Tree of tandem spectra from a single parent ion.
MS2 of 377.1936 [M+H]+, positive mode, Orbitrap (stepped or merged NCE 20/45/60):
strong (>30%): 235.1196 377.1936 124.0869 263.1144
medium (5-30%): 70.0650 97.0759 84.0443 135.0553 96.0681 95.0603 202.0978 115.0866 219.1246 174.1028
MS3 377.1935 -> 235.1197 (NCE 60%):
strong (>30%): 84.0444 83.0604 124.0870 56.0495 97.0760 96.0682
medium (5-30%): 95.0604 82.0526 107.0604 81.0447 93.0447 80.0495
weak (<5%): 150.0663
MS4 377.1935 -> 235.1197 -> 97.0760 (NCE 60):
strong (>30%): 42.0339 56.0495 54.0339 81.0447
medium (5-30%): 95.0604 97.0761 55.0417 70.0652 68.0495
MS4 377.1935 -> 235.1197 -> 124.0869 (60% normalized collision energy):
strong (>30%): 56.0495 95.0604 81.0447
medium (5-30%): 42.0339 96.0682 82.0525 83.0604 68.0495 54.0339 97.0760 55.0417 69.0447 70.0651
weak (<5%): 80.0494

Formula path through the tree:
C17H25N6O4+ -(C6H10N2O2)-> C11H15N4O2+ -(C6H6N2O2)-> C5H9N2+
C17H25N6O4+ -(C6H10N2O2)-> C11H15N4O2+ -(C5H5NO2)-> C6H10N3+
Formula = C17H24N6O4
Smiles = Cn1cncc1CC(NC(=O)C1CCC(=O)N1)C(=O)N1CCCC1C(N)=O
